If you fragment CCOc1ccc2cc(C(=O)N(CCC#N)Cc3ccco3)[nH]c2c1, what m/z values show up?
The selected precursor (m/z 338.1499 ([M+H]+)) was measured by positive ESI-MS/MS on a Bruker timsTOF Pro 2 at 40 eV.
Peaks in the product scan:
81.034 (int. 100)  105.034 (int. 4)  132.045 (int. 6)  146.061 (int. 3)  160.040 (int. 18)  160.076 (int. 5)  174.092 (int. 3)  188.071 (int. 45).
CCS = 182.1
